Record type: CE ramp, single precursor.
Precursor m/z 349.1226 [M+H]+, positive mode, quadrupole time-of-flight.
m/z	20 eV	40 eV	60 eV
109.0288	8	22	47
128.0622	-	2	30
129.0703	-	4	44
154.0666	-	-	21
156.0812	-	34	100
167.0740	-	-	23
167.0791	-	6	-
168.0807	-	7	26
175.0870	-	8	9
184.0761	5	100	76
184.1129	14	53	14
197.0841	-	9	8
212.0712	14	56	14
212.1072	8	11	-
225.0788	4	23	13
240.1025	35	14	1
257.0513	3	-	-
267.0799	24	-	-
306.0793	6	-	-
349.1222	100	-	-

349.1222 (C17H21N2O4S+) dominates at low energy and 156.0812 (C11H10N+) at high energy.
1. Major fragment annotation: 267.0799 C12H15N2O3S+, 240.1025 C15H14NO2+, 225.0788 C14H11NO2+, 212.1072 C14H14NO+, 212.0712 C13H10NO2+, 184.1129 C13H14N+, 184.0761 C12H10NO+, 168.0807 C12H10N+
2. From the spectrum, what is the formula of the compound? C17H20N2O4S
3. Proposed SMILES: Cc1ccoc1C(=O)N1CCCc2ccc(S(=O)(=O)N(C)C)cc21
4. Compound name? N,N-dimethyl-1-(3-methylfuran-2-carbonyl)-1,2,3,4-tetrahydroquinoline-7-sulfonamide
